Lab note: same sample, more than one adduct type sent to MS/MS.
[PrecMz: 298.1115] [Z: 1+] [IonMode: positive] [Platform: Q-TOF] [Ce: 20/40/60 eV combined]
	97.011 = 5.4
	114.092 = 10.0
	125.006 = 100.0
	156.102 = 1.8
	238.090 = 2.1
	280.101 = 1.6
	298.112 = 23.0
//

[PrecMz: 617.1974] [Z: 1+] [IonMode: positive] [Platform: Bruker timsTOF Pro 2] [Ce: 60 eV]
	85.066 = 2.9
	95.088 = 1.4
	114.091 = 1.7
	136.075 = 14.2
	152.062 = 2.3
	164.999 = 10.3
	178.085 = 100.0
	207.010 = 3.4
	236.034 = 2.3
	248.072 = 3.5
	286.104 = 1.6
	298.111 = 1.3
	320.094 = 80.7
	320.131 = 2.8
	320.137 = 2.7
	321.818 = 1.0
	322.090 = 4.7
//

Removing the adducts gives 297.1042 from 298.1115 as [M+H]+; 297.1041 from 617.1974 as [2M+Na]+.
Formula	C14H19NO4S
Fragments	from the [M+H]+ precursor, 125.006 C6H5OS+; 114.092 C6H12NO+; 97.011 C5H5S+
Smiles	Cc1ccc(C(=O)N(CCC(=O)O)CC2CCCO2)s1
